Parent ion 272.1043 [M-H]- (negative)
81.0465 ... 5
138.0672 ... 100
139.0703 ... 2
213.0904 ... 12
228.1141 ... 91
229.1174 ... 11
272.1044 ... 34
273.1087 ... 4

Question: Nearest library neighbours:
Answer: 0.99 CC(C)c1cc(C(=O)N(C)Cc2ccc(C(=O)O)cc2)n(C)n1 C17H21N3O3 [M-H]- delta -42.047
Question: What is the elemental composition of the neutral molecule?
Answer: C14H15N3O3
Question: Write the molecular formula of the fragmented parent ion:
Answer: C14H14N3O3-
Question: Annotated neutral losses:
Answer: CO2 (carbon dioxide) to 228.1141
Question: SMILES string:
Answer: CN(Cc1ccc(C(=O)O)cc1)C(=O)c1ccnn1C
Question: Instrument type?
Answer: Bruker timsTOF Pro 2
Question: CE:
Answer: 20 eV
Question: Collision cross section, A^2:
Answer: 174.1
